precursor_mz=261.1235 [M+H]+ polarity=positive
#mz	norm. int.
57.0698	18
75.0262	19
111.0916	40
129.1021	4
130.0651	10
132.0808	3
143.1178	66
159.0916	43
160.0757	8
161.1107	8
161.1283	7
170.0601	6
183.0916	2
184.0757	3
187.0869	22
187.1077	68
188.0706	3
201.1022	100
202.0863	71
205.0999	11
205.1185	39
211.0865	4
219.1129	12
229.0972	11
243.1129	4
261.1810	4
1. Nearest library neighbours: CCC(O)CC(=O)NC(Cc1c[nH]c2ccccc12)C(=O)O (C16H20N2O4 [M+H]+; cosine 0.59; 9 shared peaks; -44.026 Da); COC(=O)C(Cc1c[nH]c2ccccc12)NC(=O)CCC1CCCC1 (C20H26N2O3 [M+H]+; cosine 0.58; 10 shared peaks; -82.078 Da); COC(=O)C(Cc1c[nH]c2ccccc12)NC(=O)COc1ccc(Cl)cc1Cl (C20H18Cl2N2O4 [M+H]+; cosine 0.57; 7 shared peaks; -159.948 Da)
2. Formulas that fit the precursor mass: C14H16N2O3 (+0.5 ppm), C12H18F2N2S (+1.3 ppm), C10H20F3O2P (+3.5 ppm), C9H17ClN6O (+3.8 ppm); 10 CHNOPSFCl formulas within 5 ppm
3. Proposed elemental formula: C14H16N2O3
4. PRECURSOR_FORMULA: C14H17N2O3+
5. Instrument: Orbitrap ID-X
6. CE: NCE 20%
